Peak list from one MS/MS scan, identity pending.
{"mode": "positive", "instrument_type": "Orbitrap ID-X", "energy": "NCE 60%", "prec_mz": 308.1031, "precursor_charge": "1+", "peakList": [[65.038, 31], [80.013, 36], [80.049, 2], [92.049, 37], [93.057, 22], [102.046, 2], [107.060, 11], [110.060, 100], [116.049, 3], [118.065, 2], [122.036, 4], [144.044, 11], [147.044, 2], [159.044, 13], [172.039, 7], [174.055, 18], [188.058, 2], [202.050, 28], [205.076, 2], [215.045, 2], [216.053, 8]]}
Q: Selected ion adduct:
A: [M+H]+
Q: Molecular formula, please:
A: C17H13N3O3
Q: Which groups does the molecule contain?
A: benzene ring; pyridine
Q: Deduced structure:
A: O=c1ccc(-c2ccc3c(c2)OCO3)nn1Cc1cccnc1
